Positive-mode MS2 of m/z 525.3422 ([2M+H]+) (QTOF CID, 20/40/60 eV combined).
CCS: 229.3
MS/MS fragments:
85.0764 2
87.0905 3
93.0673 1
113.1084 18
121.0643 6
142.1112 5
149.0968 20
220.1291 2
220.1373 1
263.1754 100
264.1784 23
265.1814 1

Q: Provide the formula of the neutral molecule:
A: C15H22N2O2
Q: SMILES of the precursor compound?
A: CCc1ccccc1OC(C)C(=O)N1CCNCC1
